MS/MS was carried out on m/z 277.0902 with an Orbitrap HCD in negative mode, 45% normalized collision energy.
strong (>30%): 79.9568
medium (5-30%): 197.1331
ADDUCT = [M-H]-
FORMULA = C15H18O3S
PRECURSOR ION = C15H17O3S-
DIAGNOSTIC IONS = 79.9568 = SO3 radical anion
CLASS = Prenol lipids / Sesquiterpenoids
SMILES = Cc1cc(S(=O)(=O)O)c2c(C)ccc(C(C)C)cc1-2
NAME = Gualenic acid
